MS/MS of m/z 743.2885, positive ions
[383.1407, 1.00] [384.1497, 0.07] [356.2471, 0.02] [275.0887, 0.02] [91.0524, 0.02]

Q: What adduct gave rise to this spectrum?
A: [2M+Na]+
Q: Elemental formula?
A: C19H24N2O3S
Q: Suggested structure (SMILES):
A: O=S(=O)(Cc1ccccc1)NCC1CN(Cc2ccccc2)CCO1
Q: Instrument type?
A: Bruker timsTOF Pro 2
Q: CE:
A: stepped 20/40/60 eV
Q: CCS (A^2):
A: 267.9
